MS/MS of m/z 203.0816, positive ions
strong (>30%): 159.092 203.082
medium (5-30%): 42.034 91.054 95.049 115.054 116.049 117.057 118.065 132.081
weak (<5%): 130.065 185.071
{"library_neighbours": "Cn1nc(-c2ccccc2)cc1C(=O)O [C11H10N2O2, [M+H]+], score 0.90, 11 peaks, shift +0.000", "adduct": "[M+H]+", "candidate_formulas": "C11H10N2O2 (+0.5 ppm), C8H14ClF3 (+3.5 ppm), C6H11ClN6 (+4.7 ppm); 4 CHNOPSFCl formulas within 5 ppm", "formula": "C11H10N2O2", "fragments": "185.071 C11H9N2O+; 159.092 C10H11N2+", "smiles": "Cn1ncc(C(=O)O)c1-c1ccccc1", "instrument": "Orbitrap ID-X", "collision_energy": "NCE 20/30/45/60 merged"}
